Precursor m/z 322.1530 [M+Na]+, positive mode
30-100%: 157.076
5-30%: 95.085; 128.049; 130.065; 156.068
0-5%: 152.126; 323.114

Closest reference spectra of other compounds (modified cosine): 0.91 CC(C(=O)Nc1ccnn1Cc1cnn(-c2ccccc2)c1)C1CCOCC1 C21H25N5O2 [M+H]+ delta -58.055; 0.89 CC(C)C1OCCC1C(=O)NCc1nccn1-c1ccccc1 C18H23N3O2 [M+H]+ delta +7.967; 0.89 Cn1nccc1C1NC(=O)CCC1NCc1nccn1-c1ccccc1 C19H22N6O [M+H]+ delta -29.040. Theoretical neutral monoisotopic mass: 299.1634. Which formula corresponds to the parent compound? C17H21N3O2. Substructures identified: carboxylic acid, tertiary amine, benzene ring, piperidine, pyrazole. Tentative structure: CC1C(C(=O)O)CCCN1Cc1cnn(-c2ccccc2)c1. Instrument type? Bruker timsTOF Pro 2. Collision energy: 40 eV. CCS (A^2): 189.5.
